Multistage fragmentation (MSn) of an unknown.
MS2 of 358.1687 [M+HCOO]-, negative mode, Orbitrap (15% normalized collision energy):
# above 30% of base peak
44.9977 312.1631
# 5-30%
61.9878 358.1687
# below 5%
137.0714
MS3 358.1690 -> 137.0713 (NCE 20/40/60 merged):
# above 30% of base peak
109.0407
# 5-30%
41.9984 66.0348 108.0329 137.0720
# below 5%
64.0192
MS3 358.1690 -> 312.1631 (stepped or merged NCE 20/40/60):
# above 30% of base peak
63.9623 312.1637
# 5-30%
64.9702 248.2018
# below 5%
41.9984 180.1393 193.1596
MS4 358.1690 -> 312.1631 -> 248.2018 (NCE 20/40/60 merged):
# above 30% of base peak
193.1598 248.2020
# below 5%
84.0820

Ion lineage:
C17H28NO5S- -(CH2O2)-> C16H26NO3S- -(O2S)-> C16H26NO-
{"formula": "C16H27NO3S", "smiles": "O=C(NC1CCS(=O)(=O)CC1)C1CCC2CCCCC2C1"}
